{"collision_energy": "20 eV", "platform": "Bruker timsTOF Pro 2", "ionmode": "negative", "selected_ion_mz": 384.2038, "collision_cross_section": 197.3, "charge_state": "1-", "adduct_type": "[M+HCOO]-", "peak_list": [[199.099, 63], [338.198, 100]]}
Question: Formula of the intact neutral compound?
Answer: C19H25N5O
Question: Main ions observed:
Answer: 338.198 C19H24N5O-, 199.099 C11H11N4-
Question: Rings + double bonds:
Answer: 10
Question: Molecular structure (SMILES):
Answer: C1(C)(CNC(=O)N2CCn3c(nnc3-c3ccccc3)C2)CCCC1
